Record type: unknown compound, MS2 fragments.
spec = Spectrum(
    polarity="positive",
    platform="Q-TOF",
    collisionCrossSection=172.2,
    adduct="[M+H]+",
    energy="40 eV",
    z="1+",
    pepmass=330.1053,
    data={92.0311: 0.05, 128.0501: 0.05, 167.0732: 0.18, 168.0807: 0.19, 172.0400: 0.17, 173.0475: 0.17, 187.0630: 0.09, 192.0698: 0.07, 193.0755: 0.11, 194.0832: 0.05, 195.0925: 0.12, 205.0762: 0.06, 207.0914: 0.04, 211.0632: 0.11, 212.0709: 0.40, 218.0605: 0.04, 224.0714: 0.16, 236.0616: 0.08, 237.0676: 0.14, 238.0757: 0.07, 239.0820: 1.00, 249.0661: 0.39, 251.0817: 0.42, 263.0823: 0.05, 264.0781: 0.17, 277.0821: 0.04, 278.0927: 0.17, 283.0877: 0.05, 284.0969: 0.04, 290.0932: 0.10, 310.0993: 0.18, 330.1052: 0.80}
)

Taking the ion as [M+H]+, the neutral mass is 330.1053 - 1.0073 = 329.0980 Da.
Accurate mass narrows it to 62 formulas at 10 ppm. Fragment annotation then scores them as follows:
C9H15ClF3N7O +0.5 ppm, 80%
C10H13F2N9S -0.7 ppm, 77%
C8H15F3N7O2P +1.0 ppm, 84%
C17H13F2N3O2 +1.3 ppm, 83%
C13H20N3O3PS +5.2 ppm, 75%
Equal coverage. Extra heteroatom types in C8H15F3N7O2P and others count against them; C17H13F2N3O2 stands (+1.3 ppm, RDBE 12).
The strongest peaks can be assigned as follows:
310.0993 C17H13FN3O2+, loss of hydrogen fluoride (FH)
290.0932 C17H12N3O2+, loss of F2H2
278.0927 C16H12N3O2+, loss of CH2F2
264.0781 C15H10N3O2+, loss of C2H4F2
263.0823 C16H11N2O2+, loss of CH3F2N
249.0661 C15H9N2O2+, loss of C2H5F2N
205.0762 C14H9N2+, loss of C3H5F2NO2
173.0475 C10H7NO2+, loss of C7H7F2N2
172.0400 C10H6NO2+, loss of C7H8F2N2
Structural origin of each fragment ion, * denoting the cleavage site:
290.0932 *C(*)Cn1cc(C=Cc2ccc3cc(C(=O)O)ccc3n2)cn1
278.0927 *Cn1cc(C=Cc2ccc3cc(C(=O)O)ccc3n2)cn1
264.0781 *n1cc(C=Cc2ccc3cc(C(=O)O)ccc3n2)cn1
173.0475 *c1ccc2cc(C(=O)O)ccc2n1
The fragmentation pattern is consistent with O=C(O)c1ccc2nc(C=Cc3cnn(CC(F)F)c3)ccc2c1, formula C17H13F2N3O2.
